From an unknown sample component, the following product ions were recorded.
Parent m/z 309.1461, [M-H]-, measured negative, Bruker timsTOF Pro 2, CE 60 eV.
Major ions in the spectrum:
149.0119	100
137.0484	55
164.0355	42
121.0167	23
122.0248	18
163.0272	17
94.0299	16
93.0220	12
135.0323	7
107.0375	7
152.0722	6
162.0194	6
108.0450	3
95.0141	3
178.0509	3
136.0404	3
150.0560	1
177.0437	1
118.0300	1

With [M-H]- as the ion type, we get M = 309.1461 + 1.0073 = 310.1534.
Mass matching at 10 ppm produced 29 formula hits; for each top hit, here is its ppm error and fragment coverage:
C15H22N2O5 +1.6 ppm, 100%
C13H24F2N2O2S +2.3 ppm, 84%
C9H23N6O4P +5.0 ppm, 77%
C13H19FN6O2 -6.4 ppm, 100%
C14H23N4O2P -8.0 ppm, 100%
Coverage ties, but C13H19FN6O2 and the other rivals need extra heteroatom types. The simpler C15H22N2O5 is right (+1.6 ppm; RDBE 6).
Fragment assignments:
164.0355 C8H6NO3-, loss of C7H15NO2
163.0272 C8H5NO3-, loss of C7H16NO2
162.0194 C8H4NO3-, loss of C7H17NO2
152.0722 C8H10NO2-, loss of C7H11NO3
137.0484 C7H7NO2-, loss of C8H14NO3
135.0323 C7H5NO2-, loss of C8H16NO3
122.0248 C6H4NO2-, loss of C9H17NO3
107.0375 C6H5NO-, loss of C9H16NO4
94.0299 C5H4NO-, loss of C10H17NO4
Verdict: 2-({[(3,5-dimethoxyphenyl)carbamoyl]methyl}(methyl)amino)butanoic acid, formula C15H22N2O5, SMILES CCC(C(=O)O)N(C)CC(=O)Nc1cc(OC)cc(OC)c1.
